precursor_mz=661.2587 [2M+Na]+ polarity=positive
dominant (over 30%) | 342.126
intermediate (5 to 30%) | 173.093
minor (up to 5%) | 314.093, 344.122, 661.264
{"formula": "C16H21N3O2S", "precursor_ion": "C32H42N6NaO4S2+", "rdbe": "8", "smiles": "n1nc(CS(=O)(=O)c2ccc(C)c(C)c2)n(C)c1C1CCC1", "instrument": "Bruker timsTOF Pro 2", "collision_energy": "stepped 20/40/60 eV", "ccs": "258.0"}
